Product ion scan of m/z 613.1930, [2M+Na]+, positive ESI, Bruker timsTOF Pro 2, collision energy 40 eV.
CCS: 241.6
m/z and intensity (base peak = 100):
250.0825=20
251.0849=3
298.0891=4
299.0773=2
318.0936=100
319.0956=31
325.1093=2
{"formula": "C15H15F2NO3"}
